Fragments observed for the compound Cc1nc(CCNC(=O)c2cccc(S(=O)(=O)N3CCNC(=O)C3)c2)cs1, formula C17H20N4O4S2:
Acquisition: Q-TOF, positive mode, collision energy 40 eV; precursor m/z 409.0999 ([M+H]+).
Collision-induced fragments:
strong (>30%): 126.0376 [C6H8NS+] 168.9960 [C7H5O3S+] 267.0443 [C11H11N2O4S+]
medium (5-30%): 85.0109 105.0338 [C7H5O+] 121.0290
weak (<5%): 128.0337 409.1006 [C17H21N4O4S2+]
Ion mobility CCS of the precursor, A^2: 192.6
